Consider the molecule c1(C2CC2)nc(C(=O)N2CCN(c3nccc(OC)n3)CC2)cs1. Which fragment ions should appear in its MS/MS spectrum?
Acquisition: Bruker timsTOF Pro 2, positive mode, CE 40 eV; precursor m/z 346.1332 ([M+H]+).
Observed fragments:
- 80.050 | 0.02 C5H6N+
- 97.011 | 0.06
- 124.022 | 0.10 C6H6NS+
- 151.033 | 0.10 C7H7N2S+
- 152.017 | 1.00 C7H6NOS+
- 152.082 | 0.04 C7H10N3O+
- 154.014 | 0.05
- 193.109 | 0.02 C9H13N4O+
- 195.059 | 0.16 C9H11N2OS+
Ion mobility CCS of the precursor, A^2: 175.7
